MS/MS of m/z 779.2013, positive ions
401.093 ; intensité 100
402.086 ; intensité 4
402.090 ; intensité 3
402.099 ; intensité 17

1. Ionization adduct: [2M+Na]+
2. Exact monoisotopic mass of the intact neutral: 378.1052
3. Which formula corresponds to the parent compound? C16H13F3N6O2
4. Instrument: Bruker timsTOF Pro 2
5. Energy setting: 40 eV
6. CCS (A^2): 262.1
